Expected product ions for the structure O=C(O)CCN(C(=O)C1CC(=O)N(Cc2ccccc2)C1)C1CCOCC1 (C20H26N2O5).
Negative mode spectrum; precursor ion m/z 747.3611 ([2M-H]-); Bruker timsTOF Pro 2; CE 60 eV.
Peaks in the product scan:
172.098; 0.24 "C8H14NO3-"
182.083; 0.35 "C9H12NO3-"
301.155; 1.00 "C17H21N2O3-"
373.176; 0.09 "C20H25N2O5-"
CCS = 267.8
